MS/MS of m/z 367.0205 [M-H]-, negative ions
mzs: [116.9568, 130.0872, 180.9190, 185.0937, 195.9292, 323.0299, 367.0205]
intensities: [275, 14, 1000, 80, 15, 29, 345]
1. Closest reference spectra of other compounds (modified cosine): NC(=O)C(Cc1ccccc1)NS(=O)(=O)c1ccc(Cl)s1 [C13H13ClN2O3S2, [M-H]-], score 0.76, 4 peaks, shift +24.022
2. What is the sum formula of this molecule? C12H17ClN2O5S2
3. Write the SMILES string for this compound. CCCCC(NC(=O)CNS(=O)(=O)c1ccc(Cl)s1)C(=O)O
4. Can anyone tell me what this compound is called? (2S)-2-[2-(5-chlorothiophene-2-sulfonamido)acetamido]hexanoic acid
5. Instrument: Bruker timsTOF Pro 2
6. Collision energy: 20 eV
7. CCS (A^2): 179.4
